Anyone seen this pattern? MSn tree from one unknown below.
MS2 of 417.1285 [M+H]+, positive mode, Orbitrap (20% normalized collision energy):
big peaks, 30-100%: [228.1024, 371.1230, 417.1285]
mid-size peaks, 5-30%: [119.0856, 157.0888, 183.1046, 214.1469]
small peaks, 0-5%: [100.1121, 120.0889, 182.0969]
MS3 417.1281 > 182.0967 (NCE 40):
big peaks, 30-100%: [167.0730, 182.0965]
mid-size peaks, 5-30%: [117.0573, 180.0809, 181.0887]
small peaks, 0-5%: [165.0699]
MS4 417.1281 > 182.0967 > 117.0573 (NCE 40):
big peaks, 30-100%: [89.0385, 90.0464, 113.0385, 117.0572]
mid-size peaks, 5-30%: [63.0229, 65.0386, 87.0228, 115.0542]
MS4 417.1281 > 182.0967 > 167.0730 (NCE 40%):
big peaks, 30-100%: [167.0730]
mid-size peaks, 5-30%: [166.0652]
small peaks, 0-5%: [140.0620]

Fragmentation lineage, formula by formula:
C21H22FN2O4S+ -(C8H10FNO4S)-> C13H12N+ -(C5H5)-> C8H7N+
C21H22FN2O4S+ -(C8H10FNO4S)-> C13H12N+ -(CH3)-> C12H9N+
What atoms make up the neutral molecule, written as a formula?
C21H21FN2O4S
Write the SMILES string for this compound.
CN(C1CCc2c(CC(=O)O)c3ccccc3n2C1)S(=O)(=O)c1ccc(F)cc1
